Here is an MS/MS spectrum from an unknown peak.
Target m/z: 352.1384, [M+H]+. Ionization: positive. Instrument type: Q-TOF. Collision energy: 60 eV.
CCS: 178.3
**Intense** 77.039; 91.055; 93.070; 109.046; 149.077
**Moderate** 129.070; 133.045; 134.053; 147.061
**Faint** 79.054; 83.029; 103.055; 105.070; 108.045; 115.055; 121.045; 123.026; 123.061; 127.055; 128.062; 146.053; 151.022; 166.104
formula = C18H22FNO3S
smiles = O=C(C1CC12CCS(=O)(=O)CC2)N1CC(Cc2ccccc2F)C1
